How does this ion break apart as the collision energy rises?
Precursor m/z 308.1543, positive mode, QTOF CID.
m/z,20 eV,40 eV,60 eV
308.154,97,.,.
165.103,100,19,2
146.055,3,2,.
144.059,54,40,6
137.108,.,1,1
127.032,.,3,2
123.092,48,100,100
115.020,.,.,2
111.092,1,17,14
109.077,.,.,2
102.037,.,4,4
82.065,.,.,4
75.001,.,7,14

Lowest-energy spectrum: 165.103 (C9H13N2O+) on top. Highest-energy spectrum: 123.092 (C7H11N2+) on top.
ADDUCT: [M+H]+
FORMULA: C14H21N5OS
SMILES: CCCc1nnc(NC(=O)CCc2c(C)nn(C)c2C)s1
